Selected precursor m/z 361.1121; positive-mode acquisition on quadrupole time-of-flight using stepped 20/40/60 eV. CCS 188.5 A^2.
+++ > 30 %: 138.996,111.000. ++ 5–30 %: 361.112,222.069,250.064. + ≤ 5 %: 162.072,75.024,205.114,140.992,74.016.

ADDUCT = [M+H]+
NEUTRAL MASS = 360.1041
FORMULA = C19H18ClFN2O2
SMILES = O=C(Nc1ccc(F)cc1)C1CCN(C(=O)c2ccc(Cl)cc2)CC1
